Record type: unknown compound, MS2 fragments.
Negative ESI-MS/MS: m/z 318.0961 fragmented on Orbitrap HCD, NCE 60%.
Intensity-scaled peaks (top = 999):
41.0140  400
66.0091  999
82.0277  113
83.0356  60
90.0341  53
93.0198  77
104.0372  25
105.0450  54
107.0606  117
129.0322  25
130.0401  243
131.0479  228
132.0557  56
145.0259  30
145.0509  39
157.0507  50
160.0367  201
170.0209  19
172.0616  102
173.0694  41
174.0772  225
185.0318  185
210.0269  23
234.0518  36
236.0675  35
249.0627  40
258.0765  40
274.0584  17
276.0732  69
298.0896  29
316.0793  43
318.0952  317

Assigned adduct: [M-H]-. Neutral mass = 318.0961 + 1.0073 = 319.1034 Da.
29 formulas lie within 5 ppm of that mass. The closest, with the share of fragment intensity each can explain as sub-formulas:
C9H14FN7O5 -2.1 ppm, 87%
C15H12F3N5 -3.5 ppm, 98%
C10H18N5O5P -3.7 ppm, 94%
C10H18FN7S2 -4.8 ppm, 88%
Best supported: C15H12F3N5, mass error -3.5 ppm, RDBE 11.
Interpreting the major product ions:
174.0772 C8H8N5-, loss of C7H3F3
172.0616 C8H6N5-, loss of C7H5F3
160.0367 C7H5F3N-, loss of C8H6N4
157.0507 C8H5N4-, loss of C7H6F3N
131.0479 C7H5N3-, loss of C8H6F3N2
130.0401 C7H4N3-, loss of C8H7F3N2
90.0341 C6H4N-, loss of C9H7F3N4
Substructure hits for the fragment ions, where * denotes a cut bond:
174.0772 *Nc1c2c(nc3ncnn13)CCC2
172.0616 *Nc1c2c(nc3ncnn13)CCC2
160.0367 *Nc1cccc(C(F)(F)F)c1
157.0507 *c1c2c(nc3ncnn13)CCC2
Output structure FC(F)(F)c1cccc(Nc2c3c(nc4ncnn24)CCC3)c1, formula C15H12F3N5.
